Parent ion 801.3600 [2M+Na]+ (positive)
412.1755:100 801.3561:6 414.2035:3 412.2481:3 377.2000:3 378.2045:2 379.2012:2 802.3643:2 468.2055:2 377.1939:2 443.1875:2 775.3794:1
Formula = C22H23N5O2
Precursor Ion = C44H46N10NaO4+
Instrument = Bruker timsTOF Pro 2
Collision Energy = 20 eV
Ccs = 275.2
